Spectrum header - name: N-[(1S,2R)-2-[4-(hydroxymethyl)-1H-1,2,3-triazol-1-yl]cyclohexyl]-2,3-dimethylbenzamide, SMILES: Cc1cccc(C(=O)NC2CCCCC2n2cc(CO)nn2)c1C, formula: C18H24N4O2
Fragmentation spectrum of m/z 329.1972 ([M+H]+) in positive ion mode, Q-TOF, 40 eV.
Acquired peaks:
# big peaks (over 30%)
133.065
# mid-size peaks (5 to 30%)
81.070, 105.070, 107.086, 150.092, 230.155
# small peaks (up to 5%)
79.054, 91.054
Collision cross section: 182.5
